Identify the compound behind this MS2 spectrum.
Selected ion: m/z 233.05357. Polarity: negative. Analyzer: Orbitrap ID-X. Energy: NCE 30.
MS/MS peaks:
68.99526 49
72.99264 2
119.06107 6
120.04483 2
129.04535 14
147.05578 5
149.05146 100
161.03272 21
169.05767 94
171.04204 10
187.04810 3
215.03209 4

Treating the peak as [M-H]- leaves a neutral of 233.05357 + 1.0073 = 234.0608 Da.
5 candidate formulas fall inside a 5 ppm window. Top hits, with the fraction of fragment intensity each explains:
C7H14N4OS2 -0.2 ppm, 3%
C12H8F2N2O +1.6 ppm, 71%
C7H6N8O2 -2.2 ppm, 11%
C9H9F3N2O2 -3.3 ppm, 94%
m/z 68.99526 unexplained by C12H8F2N2O; explained by C9H9F3N2O2 as CF3-.
Result: C9H9F3N2O2 explains the most MS/MS signal at -3.3 ppm, RDBE 5.
Explaining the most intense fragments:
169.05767 C8H7F2N2-, loss of CHFO2
161.03272 C6H4F3N2-, loss of C3H4O2
149.05146 C8H6FN2-, loss of CH2F2O2
129.04535 C8H5N2-, loss of CH3F3O2
68.99526 CF3-, loss of C8H8N2O2
Bond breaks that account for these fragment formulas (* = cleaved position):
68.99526 *C(F)(F)F
Formula C9H9F3N2O2 - structure O=C(O)Cn1nc(C(F)(F)F)c2c1CCC2.
